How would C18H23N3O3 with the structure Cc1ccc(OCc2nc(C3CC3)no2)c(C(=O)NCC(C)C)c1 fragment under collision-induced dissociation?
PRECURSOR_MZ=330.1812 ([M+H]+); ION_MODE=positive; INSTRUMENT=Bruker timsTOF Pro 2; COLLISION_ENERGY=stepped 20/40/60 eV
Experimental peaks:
330.182(0.509) <C18H24N3O3+>,257.093(1.000) <C14H13N2O3+>,229.098(0.531) <C13H13N2O2+>,174.055(0.078) <C10H8NO2+>,146.060(0.623) <C9H8NO+>,135.044(0.305) <C8H7O2+>,134.037(0.174),116.050(0.111) <C8H6N+>,106.042(0.080),95.061(0.788) <C5H7N2+>,91.055(0.082) <C7H7+>,68.050(0.073) <C4H6N+>
Collision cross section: 181.6
